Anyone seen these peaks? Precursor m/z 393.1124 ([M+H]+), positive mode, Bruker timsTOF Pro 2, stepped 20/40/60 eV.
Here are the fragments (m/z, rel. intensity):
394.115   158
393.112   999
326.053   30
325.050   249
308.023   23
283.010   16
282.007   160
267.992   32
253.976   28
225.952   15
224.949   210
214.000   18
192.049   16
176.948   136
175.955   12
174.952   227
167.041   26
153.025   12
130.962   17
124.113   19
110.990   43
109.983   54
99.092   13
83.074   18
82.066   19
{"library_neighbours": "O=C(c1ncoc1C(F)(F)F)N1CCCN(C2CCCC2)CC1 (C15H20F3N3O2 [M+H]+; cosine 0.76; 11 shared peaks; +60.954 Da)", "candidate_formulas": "C16H22F2N2O3S2 (+2.9 ppm), C14H11F3N10O (-4.6 ppm), C15H24N2O6S2 (-6.3 ppm), C15H21ClF4O5 (+9.6 ppm); 178 CHNOPSFCl formulas within 10 ppm", "formula": "C16H22F2N2O3S2", "groups": "amide; sulfone; tertiary amine; thiophene", "smiles": "S(=O)(=O)(c1ccsc1C(=O)N1CCCN(C2CCCC2)CC1)C(F)F"}
